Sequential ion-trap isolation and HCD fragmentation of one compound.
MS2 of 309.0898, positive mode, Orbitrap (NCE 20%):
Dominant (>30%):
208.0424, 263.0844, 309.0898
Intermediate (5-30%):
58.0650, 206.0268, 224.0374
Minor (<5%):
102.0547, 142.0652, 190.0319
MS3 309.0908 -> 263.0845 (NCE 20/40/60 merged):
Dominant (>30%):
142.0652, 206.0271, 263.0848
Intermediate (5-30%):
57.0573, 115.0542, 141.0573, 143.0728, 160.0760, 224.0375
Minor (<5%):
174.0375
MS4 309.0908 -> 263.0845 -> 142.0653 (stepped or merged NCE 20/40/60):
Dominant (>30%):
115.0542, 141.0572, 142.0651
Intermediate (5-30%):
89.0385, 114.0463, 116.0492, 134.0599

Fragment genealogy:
C14H17N2O4S+ -(CH2O2)-> C13H15N2O2S+ -(C3H7NO2S)-> C10H8N+
ADDUCT: [M+H]+
FORMULA: C14H16N2O4S
SMILES: Cc1cc(S(=O)(=O)N(C)C(C)C(=O)O)c2ncccc2c1
